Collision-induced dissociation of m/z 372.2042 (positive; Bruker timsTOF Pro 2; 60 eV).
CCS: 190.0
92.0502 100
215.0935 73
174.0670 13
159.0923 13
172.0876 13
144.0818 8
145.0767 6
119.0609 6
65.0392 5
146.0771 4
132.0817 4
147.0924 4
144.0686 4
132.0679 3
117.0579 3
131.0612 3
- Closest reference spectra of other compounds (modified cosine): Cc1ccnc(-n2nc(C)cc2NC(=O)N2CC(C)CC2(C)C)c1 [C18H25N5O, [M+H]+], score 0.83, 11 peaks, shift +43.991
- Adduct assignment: [M+H]+
- What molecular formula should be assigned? C19H25N5O3
- Annotate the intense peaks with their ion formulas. 215.0935 C11H11N4O+; 172.0876 C10H10N3+; 92.0502 C6H6N+
- How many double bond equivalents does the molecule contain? 10
- Structure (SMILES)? C1N(C(=O)Nc2cc(C)nn2-c2cc(C)ccn2)CCOC12CCCOC2
